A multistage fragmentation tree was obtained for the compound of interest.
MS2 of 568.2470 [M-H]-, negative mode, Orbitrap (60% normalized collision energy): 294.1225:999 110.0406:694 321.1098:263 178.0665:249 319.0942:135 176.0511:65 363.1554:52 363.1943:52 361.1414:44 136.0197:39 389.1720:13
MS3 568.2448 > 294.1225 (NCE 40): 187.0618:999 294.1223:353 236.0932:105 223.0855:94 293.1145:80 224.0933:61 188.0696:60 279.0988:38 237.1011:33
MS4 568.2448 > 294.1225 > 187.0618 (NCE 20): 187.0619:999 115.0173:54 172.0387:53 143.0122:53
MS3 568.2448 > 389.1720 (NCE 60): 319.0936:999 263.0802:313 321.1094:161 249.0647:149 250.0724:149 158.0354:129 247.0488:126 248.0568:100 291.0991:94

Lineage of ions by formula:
C31H31FN7O3- -(C14H15FN4O)-> C17H16N3O2-
1. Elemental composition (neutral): C31H32FN7O3
2. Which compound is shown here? CDK9-IN-8
3. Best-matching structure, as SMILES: CN(C)C(=O)c1cc2cnc(Nc3ccc(NC(=O)C4(C(=O)Nc5ccc(F)cc5)CC4)cc3)nc2n1C1CCCC1
